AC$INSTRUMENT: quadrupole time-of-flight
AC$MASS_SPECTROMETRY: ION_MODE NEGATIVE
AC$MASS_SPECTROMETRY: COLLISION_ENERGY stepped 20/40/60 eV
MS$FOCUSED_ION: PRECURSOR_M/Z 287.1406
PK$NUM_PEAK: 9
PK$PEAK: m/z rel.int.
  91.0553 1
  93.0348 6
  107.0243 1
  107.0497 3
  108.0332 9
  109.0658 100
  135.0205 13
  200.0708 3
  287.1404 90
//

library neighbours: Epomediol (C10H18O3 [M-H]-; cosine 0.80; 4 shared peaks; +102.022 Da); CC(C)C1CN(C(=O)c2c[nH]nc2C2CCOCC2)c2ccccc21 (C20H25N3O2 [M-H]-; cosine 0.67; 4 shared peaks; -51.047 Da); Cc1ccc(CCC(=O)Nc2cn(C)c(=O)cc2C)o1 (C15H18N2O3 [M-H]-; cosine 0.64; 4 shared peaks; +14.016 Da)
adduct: [M-H]-
candidate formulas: C8H22ClFN6O2 (+0.7 ppm), C16H20N2O3 (+1.7 ppm), C13H24ClF3O (+3.8 ppm), C11H20F4N2O2 (+6.2 ppm), C16H20F4 (-7.8 ppm); 19 CHNOPSFCl formulas within 10 ppm
formula: C16H20N2O3
smiles: CCCn1cc(NC(=O)CCc2ccc(C)o2)ccc1=O
name: 3-(5-methylfuran-2-yl)-N-(6-oxo-1-propyl-1,6-dihydropyridin-3-yl)propanamide
